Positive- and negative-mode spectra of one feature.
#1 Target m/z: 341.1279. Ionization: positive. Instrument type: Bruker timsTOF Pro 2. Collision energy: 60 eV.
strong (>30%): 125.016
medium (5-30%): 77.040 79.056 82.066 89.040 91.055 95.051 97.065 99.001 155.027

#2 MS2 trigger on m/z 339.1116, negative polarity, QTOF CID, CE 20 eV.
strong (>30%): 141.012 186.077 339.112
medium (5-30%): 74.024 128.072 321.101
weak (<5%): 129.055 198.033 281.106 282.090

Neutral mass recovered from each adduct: 340.1206 from 341.1279 as [M+H]+; 340.1189 from 339.1116 as [M-H]-.
Question: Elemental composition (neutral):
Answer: C16H21ClN2O4
Question: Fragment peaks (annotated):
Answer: from the [M-H]- precursor, 321.101 C16H18ClN2O3-, 186.077 C8H12NO4-, 141.012 C7H6ClO-, 128.072 C6H10NO2-, 74.024 C2H4NO2-
Question: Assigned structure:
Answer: c1cc(OCC(=O)NCC2(C(N)=O)CCOCC2)c(C)cc1Cl
Question: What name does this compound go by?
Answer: 4-{[2-(4-chloro-2-methylphenoxy)acetamido]methyl}oxane-4-carboxamide
